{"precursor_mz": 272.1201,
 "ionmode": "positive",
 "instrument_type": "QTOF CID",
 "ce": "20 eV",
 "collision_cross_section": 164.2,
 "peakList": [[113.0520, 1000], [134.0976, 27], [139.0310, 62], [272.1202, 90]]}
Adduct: [M+H]+
Formula: C15H14FN3O
Fragments: 139.0310 C6H4FN2O+, 113.0520 C5H6FN2+
Smiles: O=C(Nc1ccncc1F)NC1CC1c1ccccc1
